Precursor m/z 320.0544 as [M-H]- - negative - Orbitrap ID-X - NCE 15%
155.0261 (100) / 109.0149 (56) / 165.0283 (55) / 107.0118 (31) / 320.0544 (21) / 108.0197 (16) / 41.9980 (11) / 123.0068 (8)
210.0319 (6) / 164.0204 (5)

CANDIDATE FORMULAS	C11H16NO8P (+1.0 ppm), C19H12FNOS (-2.1 ppm), C13H11F4NO4 (-2.3 ppm), C14H15N3O2S2 (+3.5 ppm), C13H12ClN5O3 (-3.7 ppm); 39 CHNOPSFCl formulas within 5 ppm
FORMULA	C13H12ClN5O3
PRECURSOR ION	C13H11ClN5O3-
FRAGMENTS	165.0283 C5H3N5O2-, 155.0261 C8H8ClO-, 109.0149 C3HN4O-
GROUPS	benzene ring; aryl chloride
SMILES	Cc1cc(OCc2nc(-c3nonc3N)no2)cc(C)c1Cl
